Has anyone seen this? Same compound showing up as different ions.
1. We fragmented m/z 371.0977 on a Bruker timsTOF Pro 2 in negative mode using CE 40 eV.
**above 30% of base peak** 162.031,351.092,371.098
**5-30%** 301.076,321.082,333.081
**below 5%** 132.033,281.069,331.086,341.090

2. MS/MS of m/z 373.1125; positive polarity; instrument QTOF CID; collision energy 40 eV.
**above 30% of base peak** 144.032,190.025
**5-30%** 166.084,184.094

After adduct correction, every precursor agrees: 372.1050 from 371.0977 as [M-H]-; 372.1052 from 373.1125 as [M+H]+.
Which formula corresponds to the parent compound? C15H15F3N4O4
Note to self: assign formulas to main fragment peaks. from the [M+H]+ precursor, 190.025 C8H4N3O3+; 184.094 C7H13F3NO+; 166.084 C7H11F3N+; 144.032 C8H4N2O+
Top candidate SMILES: C1(C(F)(F)F)CCN(C(=O)c2n[nH]c3ccc([N+](=O)[O-])cc23)CC1CO
Which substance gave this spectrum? [1-(5-nitro-1H-indazole-3-carbonyl)-4-(trifluoromethyl)piperidin-3-yl]methanol
